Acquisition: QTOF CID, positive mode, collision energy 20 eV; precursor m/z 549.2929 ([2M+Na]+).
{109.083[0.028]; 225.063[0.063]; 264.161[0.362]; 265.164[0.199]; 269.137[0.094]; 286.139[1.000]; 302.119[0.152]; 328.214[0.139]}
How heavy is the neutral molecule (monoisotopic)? 263.1521
Formula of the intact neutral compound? C15H21NO3
What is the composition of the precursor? C30H42N2NaO6+
Give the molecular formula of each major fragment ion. 286.139 C15H21NNaO3+
